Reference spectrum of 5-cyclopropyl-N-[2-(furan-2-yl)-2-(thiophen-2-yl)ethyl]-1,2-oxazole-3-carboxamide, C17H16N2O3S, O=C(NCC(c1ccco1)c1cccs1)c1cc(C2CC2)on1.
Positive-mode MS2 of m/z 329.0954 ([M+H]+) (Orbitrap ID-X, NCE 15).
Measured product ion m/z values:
261.0695:254[C13H13N2O2S+] 245.0924:196[C13H13N2O3+] 177.0370:999[C10H9OS+] 171.0225:30 154.0499:23 153.0659:298[C7H9N2O2+] 109.0106:50[C6H5S+]
